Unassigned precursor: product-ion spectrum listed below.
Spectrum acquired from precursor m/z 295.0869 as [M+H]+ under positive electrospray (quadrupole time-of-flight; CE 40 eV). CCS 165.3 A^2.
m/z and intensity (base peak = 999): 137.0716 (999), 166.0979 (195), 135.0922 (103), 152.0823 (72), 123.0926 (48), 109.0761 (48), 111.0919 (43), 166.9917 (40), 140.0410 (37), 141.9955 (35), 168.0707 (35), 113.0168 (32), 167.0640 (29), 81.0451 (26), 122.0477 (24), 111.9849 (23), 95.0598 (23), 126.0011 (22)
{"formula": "C12H14N4O3S", "smiles": "CCc1cc(C(=O)NCc2nc(C(=O)O)cs2)n(C)n1", "name": "2-{[(3-ethyl-1-methyl-1H-pyrazol-5-yl)formamido]methyl}-1,3-thiazole-4-carboxylic acid"}
